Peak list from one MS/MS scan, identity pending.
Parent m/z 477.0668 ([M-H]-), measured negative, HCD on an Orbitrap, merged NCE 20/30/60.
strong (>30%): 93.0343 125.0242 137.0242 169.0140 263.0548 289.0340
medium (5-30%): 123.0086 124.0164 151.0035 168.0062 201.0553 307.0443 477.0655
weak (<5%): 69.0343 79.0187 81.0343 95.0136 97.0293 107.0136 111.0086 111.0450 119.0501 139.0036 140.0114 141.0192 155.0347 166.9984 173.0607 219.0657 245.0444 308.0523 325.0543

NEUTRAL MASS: 478.0747
PRECURSOR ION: C21H17O13-
DIAGNOSTIC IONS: 169.0140 = gallate
FORMULA: C21H18O13
CLASS: Benzoic acids and derivatives
NP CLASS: Shikimates and Phenylpropanoids > Phenolic acids (C6-C1) > Gallotannins
GROUPS: carboxylic acid; ester; phenol; alcohol; benzene ring
NAME: 3,5-Di-O-galloylshikimic acid
SMILES: OC1C(OC(=O)c2cc(O)c(O)c(O)c2)C=C(C(=O)O)CC1OC(=O)c1cc(O)c(O)c(O)c1
